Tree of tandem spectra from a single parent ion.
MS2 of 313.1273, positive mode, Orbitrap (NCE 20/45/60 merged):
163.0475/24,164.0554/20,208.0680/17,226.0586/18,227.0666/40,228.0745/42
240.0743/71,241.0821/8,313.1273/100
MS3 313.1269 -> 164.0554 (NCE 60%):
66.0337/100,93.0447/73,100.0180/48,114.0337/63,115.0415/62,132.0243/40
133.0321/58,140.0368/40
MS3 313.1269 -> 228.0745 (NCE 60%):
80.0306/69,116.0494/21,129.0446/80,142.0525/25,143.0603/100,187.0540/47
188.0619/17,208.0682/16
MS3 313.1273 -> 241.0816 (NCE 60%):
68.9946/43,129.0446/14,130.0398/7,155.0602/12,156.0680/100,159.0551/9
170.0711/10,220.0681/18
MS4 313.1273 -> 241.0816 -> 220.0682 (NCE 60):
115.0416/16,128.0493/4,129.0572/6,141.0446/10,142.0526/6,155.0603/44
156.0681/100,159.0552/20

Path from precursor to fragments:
C14H16F3N4O+ -(C4H7NO)-> C10H9F3N3+
C14H16F3N4O+ -(C3H6NO)-> C11H10F3N3+ -(FH2)-> C11H8F2N3+
ADDUCT	[M+H]+
FORMULA	C14H15F3N4O
SMILES	CCNC(=O)CN(C)c1nc(C(F)(F)F)nc2ccccc12
